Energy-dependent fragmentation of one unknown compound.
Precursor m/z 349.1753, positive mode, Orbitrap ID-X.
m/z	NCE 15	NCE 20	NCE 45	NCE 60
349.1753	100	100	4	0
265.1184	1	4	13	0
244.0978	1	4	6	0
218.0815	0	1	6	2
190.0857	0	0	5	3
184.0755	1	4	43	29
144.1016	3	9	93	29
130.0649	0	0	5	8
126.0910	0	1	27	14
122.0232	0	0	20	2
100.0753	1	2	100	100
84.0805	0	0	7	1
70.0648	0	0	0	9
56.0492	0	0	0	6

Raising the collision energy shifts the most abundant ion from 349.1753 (C18H25N2O5+) to 100.0753 (C5H10NO+).
Question: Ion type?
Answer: [M+H]+
Question: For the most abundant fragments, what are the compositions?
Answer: 184.0755 C12H10NO+, 144.1016 C7H14NO2+, 126.0910 C7H12NO+, 100.0753 C5H10NO+
Question: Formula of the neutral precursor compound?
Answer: C18H24N2O5
Question: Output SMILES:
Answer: COC(=O)Cc1c[nH]c2ccc(OCC(O)CN3CCOCC3)cc12
